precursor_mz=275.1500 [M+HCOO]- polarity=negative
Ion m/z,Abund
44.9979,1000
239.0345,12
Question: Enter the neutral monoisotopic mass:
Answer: 230.1518
Question: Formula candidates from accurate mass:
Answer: C12H22O4 (-0.1 ppm)
Question: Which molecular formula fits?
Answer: C12H22O4
Question: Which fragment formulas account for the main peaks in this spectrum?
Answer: 44.9979 CHO2-
Question: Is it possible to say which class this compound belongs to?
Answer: Lipids and lipid-like molecules > Fatty Acyls > Fatty alcohols
Question: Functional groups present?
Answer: lactone; alcohol
Question: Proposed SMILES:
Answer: C1(C(O)CCCC(C)C)C(=O)OCC1CO
Question: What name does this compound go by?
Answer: Virginiae butanolide A
Question: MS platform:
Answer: Orbitrap ID-X
Question: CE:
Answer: NCE 20%
